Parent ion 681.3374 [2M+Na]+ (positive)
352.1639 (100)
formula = C18H23N3O3
fragments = 352.1639 C18H23N3NaO3+
instrument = Bruker timsTOF Pro 2
collision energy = 60 eV
ccs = 251.7
